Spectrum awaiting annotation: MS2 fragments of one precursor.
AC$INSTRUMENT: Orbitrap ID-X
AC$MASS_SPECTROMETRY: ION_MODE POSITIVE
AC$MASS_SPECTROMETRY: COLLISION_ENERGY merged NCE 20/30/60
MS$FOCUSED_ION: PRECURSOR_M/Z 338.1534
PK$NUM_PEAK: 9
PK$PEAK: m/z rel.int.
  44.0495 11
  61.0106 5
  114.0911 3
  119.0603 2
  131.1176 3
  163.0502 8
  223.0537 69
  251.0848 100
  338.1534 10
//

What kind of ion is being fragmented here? [M+H]+
Monoisotopic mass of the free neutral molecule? 337.1460
Best-matching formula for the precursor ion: C16H24N3O3S+
Annotate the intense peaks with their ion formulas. 251.0848 C12H15N2O2S+, 223.0537 C10H11N2O2S+, 44.0495 C2H6N+
Propose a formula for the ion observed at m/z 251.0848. C12H15N2O2S+
Which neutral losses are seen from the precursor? C4H9NO (morpholine) to 251.0848
What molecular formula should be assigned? C16H23N3O3S
Count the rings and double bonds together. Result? 7
Please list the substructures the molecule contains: ester; tertiary amine; aniline nitrogen; benzene ring; morpholine
Predicted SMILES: CCOC(=O)c1ccc(NC(=S)NCCN2CCOCC2)cc1
